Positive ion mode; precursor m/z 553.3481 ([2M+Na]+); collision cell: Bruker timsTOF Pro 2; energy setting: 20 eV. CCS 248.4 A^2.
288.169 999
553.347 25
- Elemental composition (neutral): C14H23N3O2
- Annotated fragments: 288.169 C14H23N3NaO2+
